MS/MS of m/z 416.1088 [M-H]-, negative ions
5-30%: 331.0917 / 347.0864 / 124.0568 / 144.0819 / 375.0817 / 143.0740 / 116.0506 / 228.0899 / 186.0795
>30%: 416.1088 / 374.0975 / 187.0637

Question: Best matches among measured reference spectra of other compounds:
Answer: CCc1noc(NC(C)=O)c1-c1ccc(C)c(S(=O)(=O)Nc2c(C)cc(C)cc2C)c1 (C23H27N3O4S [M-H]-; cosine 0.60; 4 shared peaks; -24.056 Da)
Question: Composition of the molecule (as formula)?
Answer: C20H20FN3O4S
Question: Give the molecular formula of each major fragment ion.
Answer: 374.0975 C18H17FN3O3S-; 331.0917 C17H16FN2O2S-; 144.0819 C10H10N-; 143.0740 C10H9N-; 124.0568 C7H7FN-
Question: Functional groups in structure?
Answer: amide, aniline nitrogen, sulfonamide, benzene ring, aryl fluoride
Question: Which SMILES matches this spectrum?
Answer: CC(=O)Nc1onc(C)c1-c1ccc(C)c(S(=O)(=O)Nc2ccc(F)cc2C)c1
Question: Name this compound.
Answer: N-(4-{3-[(4-FLUORO-2-METHYLPHENYL)SULFAMOYL]-4-METHYLPHENYL}-3-METHYL-1,2-OXAZOL-5-YL)ACETAMIDE
Question: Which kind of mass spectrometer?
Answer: Orbitrap ID-X
Question: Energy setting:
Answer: stepped or merged NCE 20/30/60
